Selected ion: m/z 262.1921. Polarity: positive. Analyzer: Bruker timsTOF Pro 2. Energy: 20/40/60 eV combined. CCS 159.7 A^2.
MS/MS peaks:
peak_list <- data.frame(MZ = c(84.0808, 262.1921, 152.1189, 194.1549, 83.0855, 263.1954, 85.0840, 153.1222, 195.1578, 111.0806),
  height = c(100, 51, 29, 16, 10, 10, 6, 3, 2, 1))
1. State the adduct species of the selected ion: [M+H]+
2. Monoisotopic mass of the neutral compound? 261.1841
3. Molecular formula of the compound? C15H23N3O
4. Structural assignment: O=C(CC1CCCC1)N1CCCC(n2cccn2)C1
5. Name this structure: 2-cyclopentyl-1-[3-(1H-pyrazol-1-yl)piperidin-1-yl]ethan-1-one
